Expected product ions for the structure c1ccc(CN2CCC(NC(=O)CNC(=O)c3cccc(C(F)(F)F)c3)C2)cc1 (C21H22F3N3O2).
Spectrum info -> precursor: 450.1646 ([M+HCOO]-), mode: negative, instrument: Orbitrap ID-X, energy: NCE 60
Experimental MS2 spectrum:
data = [(404.159,3,"C21H21F3N3O2-"),(271.069,3),(258.124,44,"C14H16N3O2-"),(230.129,22,"C13H16N3O-"),(228.027,25),(202.048,36),(200.032,5),(189.016,8),(184.037,26),(182.041,24),(180.026,4),(164.031,5,"C9H4F2N-"),(162.035,68),(156.032,6,"C9H4N2O-"),(155.031,3),(145.026,100),(142.029,5,"C9H4NO-"),(99.019,4,"C3H3N2O2-"),(44.998,9),(41.998,25,"CNO-")]
